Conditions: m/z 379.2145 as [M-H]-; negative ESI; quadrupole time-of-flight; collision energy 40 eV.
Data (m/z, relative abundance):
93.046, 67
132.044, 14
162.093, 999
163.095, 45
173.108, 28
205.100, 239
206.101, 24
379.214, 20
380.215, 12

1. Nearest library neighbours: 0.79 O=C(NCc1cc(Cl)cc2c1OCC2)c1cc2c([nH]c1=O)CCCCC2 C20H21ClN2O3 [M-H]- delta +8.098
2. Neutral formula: C22H28N4O2
3. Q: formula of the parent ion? C22H27N4O2-
4. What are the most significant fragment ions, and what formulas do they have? 205.100 C11H13N2O2-; 162.093 C10H12NO-; 93.046 C5H5N2-
5. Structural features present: amide; benzene ring; pyridine; piperidine
6. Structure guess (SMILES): C1(CNC(=O)c2ccc(C(=O)NC(C)C)cc2)CCN(c2ccncc2)CC1
